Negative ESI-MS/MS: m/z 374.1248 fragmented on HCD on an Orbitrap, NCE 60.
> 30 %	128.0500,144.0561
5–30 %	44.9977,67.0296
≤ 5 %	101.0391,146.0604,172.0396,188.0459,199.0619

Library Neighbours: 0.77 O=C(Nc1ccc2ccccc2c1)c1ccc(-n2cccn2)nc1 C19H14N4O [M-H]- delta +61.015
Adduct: [M+HCOO]-
Neutral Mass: 329.1277
Candidate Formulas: C12H25Cl2N3O3 (-2.1 ppm), C19H15N5O (-3.2 ppm), C12H20N5O4P (+4.0 ppm), C13H20ClF4N3 (-4.8 ppm); 23 CHNOPSFCl formulas within 5 ppm
Formula: C19H15N5O
Fragments: 199.0619 C10H7N4O-; 144.0561 C8H6N3-; 128.0500 C9H6N-; 67.0296 C3H3N2-
Smiles: c1cccc2c(C(=O)NCc3ccnc(-n4ccnc4)c3)cncc12
